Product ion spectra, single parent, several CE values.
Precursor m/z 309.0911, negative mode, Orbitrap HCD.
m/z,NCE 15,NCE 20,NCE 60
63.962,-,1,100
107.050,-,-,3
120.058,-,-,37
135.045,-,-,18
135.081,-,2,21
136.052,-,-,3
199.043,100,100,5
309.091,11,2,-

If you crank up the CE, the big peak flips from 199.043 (C9H11O3S-) to 63.962 (O2S-).
- So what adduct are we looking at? [M-H]-
- Identify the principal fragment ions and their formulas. 199.043 C9H11O3S-, 135.081 C9H11O-, 120.058 C8H8O-, 63.962 O2S-
- Give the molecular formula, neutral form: C14H18N2O4S
- Proposed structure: COc1c(C)cc(C)cc1S(=O)(=O)Nc1c(C)noc1C
